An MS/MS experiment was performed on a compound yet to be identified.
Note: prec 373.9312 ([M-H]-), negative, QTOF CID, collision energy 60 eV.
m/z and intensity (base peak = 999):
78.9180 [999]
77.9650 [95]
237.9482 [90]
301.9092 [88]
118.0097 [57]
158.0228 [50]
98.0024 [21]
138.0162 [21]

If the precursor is [M-H]-, then M = 373.9312 + 1.0073 = 374.9385 Da.
The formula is C10H9BrF3NO4S (-0.8 ppm, RDBE 5).
Fragment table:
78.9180 Br-, loss of C10H8F3NO4S; bromide
77.9650 NO2S-, loss of C10H8BrF3O2
Which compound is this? 3-[3-bromo-5-(trifluoromethyl)benzenesulfonamido]propanoic acid, C10H9BrF3NO4S, SMILES O=C(O)CCNS(=O)(=O)c1cc(Br)cc(C(F)(F)F)c1.
